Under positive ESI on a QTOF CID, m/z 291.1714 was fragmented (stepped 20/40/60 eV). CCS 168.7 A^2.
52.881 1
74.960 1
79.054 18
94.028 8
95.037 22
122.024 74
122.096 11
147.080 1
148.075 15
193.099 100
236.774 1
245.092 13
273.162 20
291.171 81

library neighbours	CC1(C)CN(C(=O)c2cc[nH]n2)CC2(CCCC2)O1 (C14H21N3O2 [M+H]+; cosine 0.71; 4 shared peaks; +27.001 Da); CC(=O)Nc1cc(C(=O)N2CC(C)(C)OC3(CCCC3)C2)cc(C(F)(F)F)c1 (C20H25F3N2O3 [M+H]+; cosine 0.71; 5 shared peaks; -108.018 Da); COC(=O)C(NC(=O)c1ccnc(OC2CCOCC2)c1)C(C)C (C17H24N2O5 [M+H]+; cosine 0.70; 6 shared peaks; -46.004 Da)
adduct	[M+H]+
formula	C16H22N2O3
smiles	CC1(C)CN(C(=O)c2cc[nH]c(=O)c2)CC2(CCCC2)O1
name	4-{7,7-dimethyl-6-oxa-9-azaspiro[4.5]decane-9-carbonyl}-1,2-dihydropyridin-2-one
